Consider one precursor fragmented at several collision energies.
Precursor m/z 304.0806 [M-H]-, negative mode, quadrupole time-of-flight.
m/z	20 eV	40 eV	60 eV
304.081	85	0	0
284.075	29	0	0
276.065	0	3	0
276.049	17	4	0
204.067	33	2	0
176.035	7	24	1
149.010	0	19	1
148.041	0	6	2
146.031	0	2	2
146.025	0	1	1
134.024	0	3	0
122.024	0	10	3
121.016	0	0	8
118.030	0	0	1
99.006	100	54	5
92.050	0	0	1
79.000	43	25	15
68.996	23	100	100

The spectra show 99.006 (C2H2F3O-) as the strongest signal at low energy, with 68.996 (CF3-) taking its place at high energy.
Fragments	284.075 C13H12F2NO4-; 276.049 C11H9F3NO4-; 204.067 C11H10NO3-; 176.035 C9H6NO3-; 122.024 C6H4NO2-; 99.006 C2H2F3O-; 79.000 C2HF2O-; 68.996 CF3-
Formula	C13H14F3NO4
Smiles	O=C(CCOCC(F)(F)F)Nc1ccc2c(c1)OCCO2
